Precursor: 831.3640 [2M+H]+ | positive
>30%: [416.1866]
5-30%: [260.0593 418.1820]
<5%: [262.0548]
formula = C21H26ClN5O2
precursor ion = C42H53Cl2N10O4+
name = 2-(1-{2-chloro-5-[(4,6-dimethylpyrimidin-2-yl)amino]benzoyl}piperidin-4-yl)-N-methylacetamide
smiles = CNC(=O)CC1CCN(C(=O)c2cc(Nc3nc(C)cc(C)n3)ccc2Cl)CC1
instrument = Bruker timsTOF Pro 2
collision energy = 20/40/60 eV combined
ccs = 283.4
